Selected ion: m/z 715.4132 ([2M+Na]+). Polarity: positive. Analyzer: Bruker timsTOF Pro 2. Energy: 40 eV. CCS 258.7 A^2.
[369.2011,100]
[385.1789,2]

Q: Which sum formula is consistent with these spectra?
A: C17H26N6O2
Q: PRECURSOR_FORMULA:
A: C34H52N12NaO4+
